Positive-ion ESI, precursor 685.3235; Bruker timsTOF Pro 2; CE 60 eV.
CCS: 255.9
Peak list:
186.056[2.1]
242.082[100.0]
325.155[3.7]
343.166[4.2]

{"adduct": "[2M+H]+", "neutral_mass": "342.1580", "formula": "C19H22N2O4", "groups": "amide, alcohol, benzene ring, piperidine, furan", "smiles": "CCc1ccc(C(=O)Nc2cccc(C(=O)N3CCCC(O)C3)c2)o1"}
